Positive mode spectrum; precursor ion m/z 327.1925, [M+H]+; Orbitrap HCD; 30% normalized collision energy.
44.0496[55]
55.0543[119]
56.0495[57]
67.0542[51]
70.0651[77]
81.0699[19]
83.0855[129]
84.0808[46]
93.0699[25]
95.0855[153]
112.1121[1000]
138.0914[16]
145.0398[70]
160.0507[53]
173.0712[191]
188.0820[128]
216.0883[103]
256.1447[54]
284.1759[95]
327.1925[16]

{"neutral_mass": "326.1855", "candidate_formulas": "C13H27FN2O6 (-0.3 ppm), C17H22N6O (-0.9 ppm), C15H32FO2PS (+2.3 ppm), C12H22F4N6 (+3.1 ppm), C14H28F2N2O2S (+3.9 ppm); 16 CHNOPSFCl formulas within 5 ppm", "formula": "C17H22N6O", "precursor_ion": "C17H23N6O+", "fragments": "173.0712 C10H9N2O+; 112.1121 C7H14N+; 95.0855 C7H11+", "smiles": "c1ccc(-c2nnnn2CC)cc1NC(=O)N1CCC(C2CC2)C1"}
